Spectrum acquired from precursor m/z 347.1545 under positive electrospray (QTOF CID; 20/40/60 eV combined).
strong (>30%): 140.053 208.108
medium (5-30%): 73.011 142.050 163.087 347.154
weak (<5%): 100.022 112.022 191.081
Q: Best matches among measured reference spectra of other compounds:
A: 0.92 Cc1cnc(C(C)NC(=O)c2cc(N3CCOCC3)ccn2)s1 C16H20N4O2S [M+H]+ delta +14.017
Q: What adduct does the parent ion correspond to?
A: [M+H]+
Q: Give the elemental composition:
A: C17H22N4O2S
Q: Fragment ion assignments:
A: 208.108 C10H14N3O2+, 163.087 C9H11N2O+, 140.053 C7H10NS+
Q: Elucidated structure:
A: Cc1cnc(C(C)(C)NC(=O)c2cc(N3CCOCC3)ccn2)s1
Q: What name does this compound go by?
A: N-[2-(5-methyl-1,3-thiazol-2-yl)propan-2-yl]-4-(morpholin-4-yl)pyridine-2-carboxamide
